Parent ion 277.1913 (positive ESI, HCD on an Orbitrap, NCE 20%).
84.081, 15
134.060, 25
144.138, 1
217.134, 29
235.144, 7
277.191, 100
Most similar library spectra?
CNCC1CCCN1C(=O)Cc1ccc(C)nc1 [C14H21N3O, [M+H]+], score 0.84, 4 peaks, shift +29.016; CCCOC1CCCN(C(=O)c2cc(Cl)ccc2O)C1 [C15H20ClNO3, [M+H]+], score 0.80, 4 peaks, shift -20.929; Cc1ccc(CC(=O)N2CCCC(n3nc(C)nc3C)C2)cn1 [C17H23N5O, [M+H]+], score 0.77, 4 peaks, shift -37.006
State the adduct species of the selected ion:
[M+H]+
What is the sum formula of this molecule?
C16H24N2O2
Main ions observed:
217.134 C13H17N2O+; 134.060 C8H8NO+; 84.081 C5H10N+
Substructure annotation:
amide; pyridine; piperidine
Propose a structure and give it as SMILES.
CC(C)OC1CCN(C(=O)CCc2cccnc2)CC1
